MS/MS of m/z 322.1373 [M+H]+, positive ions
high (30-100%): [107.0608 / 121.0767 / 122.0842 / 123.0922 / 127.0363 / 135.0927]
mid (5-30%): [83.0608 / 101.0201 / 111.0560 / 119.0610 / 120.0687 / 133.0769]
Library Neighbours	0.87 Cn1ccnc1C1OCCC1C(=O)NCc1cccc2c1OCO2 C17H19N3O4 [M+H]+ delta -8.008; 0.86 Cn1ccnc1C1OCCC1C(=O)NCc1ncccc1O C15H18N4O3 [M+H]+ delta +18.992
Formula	C16H17F2N3O2
Fragments	127.0363 C7H5F2+; 122.0842 C7H10N2+; 107.0608 C6H7N2+
Smiles	Cn1ccnc1C1OCCC1C(=O)NCc1ccc(F)c(F)c1
Instrument	Bruker timsTOF Pro 2
Collision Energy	60 eV
Ccs	175.7
